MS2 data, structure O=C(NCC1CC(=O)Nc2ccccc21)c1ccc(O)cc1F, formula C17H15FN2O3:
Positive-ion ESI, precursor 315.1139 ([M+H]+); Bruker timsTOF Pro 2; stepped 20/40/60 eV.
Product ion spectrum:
83.030 (13, C5H4F+), 111.025 (6, C6H4FO+), 115.055 (2), 118.066 (9), 132.082 (4), 139.020 (100, C7H4FO2+), 160.076 (14), 177.103 (10), 297.103 (6, C17H14FN2O2+), 315.114 (9, C17H16FN2O3+)
CCS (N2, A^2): 170.6
